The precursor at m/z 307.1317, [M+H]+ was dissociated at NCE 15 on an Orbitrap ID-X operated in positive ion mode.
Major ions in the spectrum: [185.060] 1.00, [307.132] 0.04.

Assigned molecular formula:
C20H18O3
Report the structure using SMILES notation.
COc1cc2ccccc2cc1C(=O)Oc1ccc(C)c(C)c1
